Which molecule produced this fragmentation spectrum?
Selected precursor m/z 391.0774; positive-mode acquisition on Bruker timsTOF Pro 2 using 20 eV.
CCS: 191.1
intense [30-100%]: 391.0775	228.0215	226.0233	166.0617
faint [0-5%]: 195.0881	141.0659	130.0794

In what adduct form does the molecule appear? [M+H]+. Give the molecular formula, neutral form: C17H19BrN4O2. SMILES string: COCc1cc(NC(=O)N2CC(Cc3ccccc3Br)C2)ncn1.
